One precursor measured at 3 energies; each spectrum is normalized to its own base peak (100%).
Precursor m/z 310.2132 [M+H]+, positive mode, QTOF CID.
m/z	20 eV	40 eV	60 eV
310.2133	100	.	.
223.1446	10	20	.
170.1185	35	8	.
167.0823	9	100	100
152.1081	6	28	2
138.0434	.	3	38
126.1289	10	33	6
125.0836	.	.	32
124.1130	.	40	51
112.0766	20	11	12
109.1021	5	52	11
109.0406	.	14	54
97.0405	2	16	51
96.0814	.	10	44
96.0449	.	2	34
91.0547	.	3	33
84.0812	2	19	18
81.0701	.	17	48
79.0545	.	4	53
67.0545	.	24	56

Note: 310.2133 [C16H28N3O3+] is the top peak at low CE, replaced by 167.0823 [C8H11N2O2+] once the energy is high.
FORMULA: C16H27N3O3
SMILES: n1cc(CNC(=O)N2CCC(O)CC(C)(C)C2)oc1CCC
NAME: 5-hydroxy-3,3-dimethyl-N-[(2-propyl-1,3-oxazol-5-yl)methyl]azepane-1-carboxamide
